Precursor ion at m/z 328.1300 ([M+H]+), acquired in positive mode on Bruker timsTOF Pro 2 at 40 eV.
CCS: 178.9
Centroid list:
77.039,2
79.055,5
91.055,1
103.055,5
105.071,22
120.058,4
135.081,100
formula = C17H17N3O4
smiles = COc1ccc(C(C)C(=O)NCc2noc(-c3ccco3)n2)cc1
